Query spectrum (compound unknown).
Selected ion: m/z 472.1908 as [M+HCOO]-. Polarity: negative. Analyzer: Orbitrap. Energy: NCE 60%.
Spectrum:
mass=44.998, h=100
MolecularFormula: C23H29N3O3S
In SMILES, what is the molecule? C1Cc2c(cccc2S(=O)(=O)N(C)C)CN1C(=O)NCC1(Cc2ccccc2)CC1
